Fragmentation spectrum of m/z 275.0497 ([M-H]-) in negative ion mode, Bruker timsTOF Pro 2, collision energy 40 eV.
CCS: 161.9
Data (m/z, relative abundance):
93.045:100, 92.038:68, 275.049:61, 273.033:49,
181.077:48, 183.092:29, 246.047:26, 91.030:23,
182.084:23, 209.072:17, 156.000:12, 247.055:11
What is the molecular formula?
C13H12N2O3S
Which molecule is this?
N-(pyridin-3-yl)-1,3-dihydro-2-benzofuran-5-sulfonamide
In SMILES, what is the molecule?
O=S(=O)(Nc1cccnc1)c1ccc2c(c1)COC2
